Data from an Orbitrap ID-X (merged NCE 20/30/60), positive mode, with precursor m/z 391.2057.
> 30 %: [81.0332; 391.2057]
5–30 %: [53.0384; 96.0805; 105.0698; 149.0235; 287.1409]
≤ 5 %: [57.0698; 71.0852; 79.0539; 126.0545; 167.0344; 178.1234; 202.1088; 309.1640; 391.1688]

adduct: [M+H]+
formula: C21H30N2O3S
precursor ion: C21H31N2O3S+
fragments: 309.1640 C16H25N2O2S+; 178.1234 C11H16NO+; 96.0805 C6H10N+; 81.0332 C5H5O+; 53.0384 C4H5+
groups: tertiary amine, sulfonamide, benzene ring, piperidine, furan
smiles: S(=O)(=O)(NCC1CCN(Cc2ccco2)CC1)c1c(C)c(C)cc(C)c1C
